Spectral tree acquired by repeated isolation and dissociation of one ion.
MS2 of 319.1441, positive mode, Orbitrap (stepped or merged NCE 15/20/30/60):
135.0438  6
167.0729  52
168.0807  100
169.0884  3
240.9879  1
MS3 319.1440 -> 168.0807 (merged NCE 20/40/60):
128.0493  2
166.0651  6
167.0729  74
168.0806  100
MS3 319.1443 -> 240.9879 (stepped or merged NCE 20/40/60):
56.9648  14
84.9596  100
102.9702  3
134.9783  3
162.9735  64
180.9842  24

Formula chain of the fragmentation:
C20H19N2O2+ -(C8H9NO2)-> C12H10N+
How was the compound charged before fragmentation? [M+H]+. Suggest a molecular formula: C20H18N2O2. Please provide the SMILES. COc1ccc(C(=O)NN(c2ccccc2)c2ccccc2)cc1.
